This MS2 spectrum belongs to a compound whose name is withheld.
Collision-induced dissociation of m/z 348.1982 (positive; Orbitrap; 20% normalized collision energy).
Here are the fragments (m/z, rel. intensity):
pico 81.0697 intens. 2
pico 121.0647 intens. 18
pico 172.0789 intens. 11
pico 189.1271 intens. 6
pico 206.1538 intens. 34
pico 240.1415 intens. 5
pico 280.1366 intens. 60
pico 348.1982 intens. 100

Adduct [M+H]+ -> M = 348.1982 - 1.0073 = 347.1909 Da
Entry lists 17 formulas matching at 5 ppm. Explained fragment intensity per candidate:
C13H26FN7OS +1.6 ppm, 56%
C10H27F2N7O2S -1.7 ppm, 77%
C12H25N7O5 -2.3 ppm, 71%
C20H29NO2S -2.8 ppm, 100%
C18H23F2N5 -3.5 ppm, 45%
Taking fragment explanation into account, C20H29NO2S ranks highest (-2.8 ppm; RDBE 7).
What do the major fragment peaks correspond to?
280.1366 C15H22NO2S+, loss of C5H8
240.1415 C13H22NOS+, loss of C7H8O
206.1538 C13H20NO+, loss of C7H10OS
189.1271 C13H17O+, loss of C7H13NOS
172.0789 C8H14NOS+, loss of C12H16O
121.0647 C8H9O+, loss of C12H21NOS
Fragmentation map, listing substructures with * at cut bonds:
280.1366 *SCC(=O)N1CCCCC(c2ccc(OC)cc2)C1
240.1415 *C1CCCCN(C(=O)CSC2CCCC2)C1
206.1538 *N1CCCCC(c2ccc(OC)cc2)C1
189.1271 *CCCCC(C*)c1ccc(OC)cc1
It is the C20H29NO2S compound drawn as COc1ccc(C2CCCCN(C(=O)CSC3CCCC3)C2)cc1.
